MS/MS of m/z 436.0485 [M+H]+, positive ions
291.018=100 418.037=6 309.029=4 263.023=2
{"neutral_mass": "435.0404", "formula": "C17H14ClN5O5S", "groups": "carboxylic acid; amide; thioether; benzene ring; pyrimidine; aryl chloride", "smiles": "O=C(O)CCc1nc2c(=O)[nH]c(SCC(=O)Nc3cccc(Cl)c3)nc2[nH]c1=O", "instrument": "Orbitrap ID-X", "collision_energy": "NCE 15%"}
